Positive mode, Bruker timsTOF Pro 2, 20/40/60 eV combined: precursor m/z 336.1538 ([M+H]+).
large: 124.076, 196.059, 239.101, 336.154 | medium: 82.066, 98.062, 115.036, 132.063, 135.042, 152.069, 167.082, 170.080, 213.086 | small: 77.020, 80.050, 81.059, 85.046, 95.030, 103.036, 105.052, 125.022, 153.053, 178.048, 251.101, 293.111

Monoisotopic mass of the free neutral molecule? 335.1457. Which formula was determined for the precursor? C14H21F3N3O3+. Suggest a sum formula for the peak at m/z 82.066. C5H8N+. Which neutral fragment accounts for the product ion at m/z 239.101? C5H7NO. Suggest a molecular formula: C14H20F3N3O3. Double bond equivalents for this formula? 5. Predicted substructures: alcohol; urea; piperidine; trifluoromethyl. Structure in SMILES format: Cc1noc(C)c1C(C)NC(=O)N1CCC(O)(C(F)(F)F)CC1.
